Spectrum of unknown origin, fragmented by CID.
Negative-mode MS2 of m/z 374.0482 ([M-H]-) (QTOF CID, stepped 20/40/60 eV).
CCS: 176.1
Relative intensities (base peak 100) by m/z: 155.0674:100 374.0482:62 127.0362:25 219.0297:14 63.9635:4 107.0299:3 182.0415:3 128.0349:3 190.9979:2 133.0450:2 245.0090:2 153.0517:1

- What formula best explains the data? C16H13F4NO3S
- SMILES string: C(=O)(Nc1cc(F)ccc1F)C(C)S(=O)(=O)Cc1ccc(F)c(F)c1
